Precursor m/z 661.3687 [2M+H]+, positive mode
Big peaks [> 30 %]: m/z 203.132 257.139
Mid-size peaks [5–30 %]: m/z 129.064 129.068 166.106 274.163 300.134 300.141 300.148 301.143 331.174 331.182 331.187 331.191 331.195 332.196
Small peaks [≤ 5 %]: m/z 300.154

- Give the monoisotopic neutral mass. 330.1804
- What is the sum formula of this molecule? C16H22N6O2
- What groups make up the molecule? urea; pyridine; piperidine
- Tentative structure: N(CCc1nc(-c2ccc(N3CCCCC3)nc2)no1)C(=O)NC
- Instrument: Bruker timsTOF Pro 2
- Collision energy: 60 eV
- Collision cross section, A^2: 246.9
